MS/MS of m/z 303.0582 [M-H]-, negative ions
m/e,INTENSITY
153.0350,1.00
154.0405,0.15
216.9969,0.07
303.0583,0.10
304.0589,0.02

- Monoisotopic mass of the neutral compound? 304.0648
- Formulas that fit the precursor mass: C15H10F2N2O3 (-1.6 ppm), C12H17ClN2O3S (+2.1 ppm), C10H8N8O4 (-4.5 ppm), C8H17ClN2O8 (-6.1 ppm), C15H13FN2O2S (-8.9 ppm); 67 CHNOPSFCl formulas within 10 ppm
- what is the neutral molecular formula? C12H17ClN2O3S
- Output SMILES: CCc1ccc(NS(=O)(=O)N2CCOCC2)cc1Cl
- Record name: N-(3-chloro-4-ethylphenyl)morpholine-4-sulfonamide
- Which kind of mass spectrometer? Bruker timsTOF Pro 2
- Collision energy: 40 eV
- Collision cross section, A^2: 167.5
